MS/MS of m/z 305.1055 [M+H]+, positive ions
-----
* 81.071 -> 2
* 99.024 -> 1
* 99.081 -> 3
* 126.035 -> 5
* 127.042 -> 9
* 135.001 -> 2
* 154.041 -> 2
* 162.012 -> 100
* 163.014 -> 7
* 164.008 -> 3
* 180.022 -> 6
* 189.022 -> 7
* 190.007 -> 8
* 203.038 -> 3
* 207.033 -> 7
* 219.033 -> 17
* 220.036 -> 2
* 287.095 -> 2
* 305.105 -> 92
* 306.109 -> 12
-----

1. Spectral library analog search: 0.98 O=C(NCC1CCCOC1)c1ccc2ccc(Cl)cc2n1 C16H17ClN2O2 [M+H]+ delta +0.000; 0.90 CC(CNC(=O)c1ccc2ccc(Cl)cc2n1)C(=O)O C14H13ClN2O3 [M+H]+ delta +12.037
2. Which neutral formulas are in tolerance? C9H16F4N4OS (+0.4 ppm), C16H17ClN2O2 (+1.2 ppm), C14H13F5N2 (-5.5 ppm), C10H19ClF2N2O4 (-6.3 ppm), C9H16N6O4S (+9.4 ppm); 55 CHNOPSFCl formulas within 10 ppm
3. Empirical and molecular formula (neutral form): C16H17ClN2O2
4. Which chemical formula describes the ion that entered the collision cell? C16H18ClN2O2+
5. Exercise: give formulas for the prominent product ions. 219.033 C11H8ClN2O+; 162.012 C9H5ClN+; 127.042 C9H5N+
6. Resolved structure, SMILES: CC1(CNC(=O)c2ccc3ccc(Cl)cc3n2)CCOC1
7. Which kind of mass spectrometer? Bruker timsTOF Pro 2
8. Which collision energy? 20/40/60 eV combined
9. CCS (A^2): 171.6
